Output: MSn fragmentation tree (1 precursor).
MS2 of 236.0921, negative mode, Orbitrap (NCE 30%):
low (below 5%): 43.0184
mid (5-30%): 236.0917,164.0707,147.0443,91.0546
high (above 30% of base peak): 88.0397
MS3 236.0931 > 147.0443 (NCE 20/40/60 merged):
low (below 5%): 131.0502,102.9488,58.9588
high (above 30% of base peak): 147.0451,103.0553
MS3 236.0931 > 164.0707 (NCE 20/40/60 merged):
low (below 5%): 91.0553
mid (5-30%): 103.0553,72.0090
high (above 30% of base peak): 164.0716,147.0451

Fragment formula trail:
C12H14NO4- -(C3H7NO2)-> C9H7O2-
C12H14NO4- -(C3H4O2)-> C9H10NO2-
1. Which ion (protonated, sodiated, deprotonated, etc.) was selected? [M-H]-
2. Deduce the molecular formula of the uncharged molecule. C12H15NO4
3. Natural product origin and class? Amino acids and Peptides; Small peptides; Dipeptides
4. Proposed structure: OC(C)C(=O)NC(Cc1ccccc1)C(=O)O
5. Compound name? N-lactoyl-phenylalanine
6. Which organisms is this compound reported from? Mus musculus, Homo sapiens and others
